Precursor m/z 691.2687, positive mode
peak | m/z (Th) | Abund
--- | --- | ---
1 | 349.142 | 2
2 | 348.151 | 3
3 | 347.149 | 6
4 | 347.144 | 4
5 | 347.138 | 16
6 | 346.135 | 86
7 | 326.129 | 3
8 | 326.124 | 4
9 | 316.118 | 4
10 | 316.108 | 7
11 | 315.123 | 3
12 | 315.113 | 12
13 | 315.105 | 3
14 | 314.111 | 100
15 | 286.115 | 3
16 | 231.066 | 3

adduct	[2M+H]+
neutral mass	345.1300
formula	C15H18F3N3O3
fragments	314.111 C14H15F3N3O2+
smiles	COCCN1CCCN(C(=O)c2ccncc2C(F)(F)F)CC1=O
name	1-(2-methoxyethyl)-4-[3-(trifluoromethyl)pyridine-4-carbonyl]-1,4-diazepan-2-one
instrument	Bruker timsTOF Pro 2
collision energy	40 eV
ccs	235.1
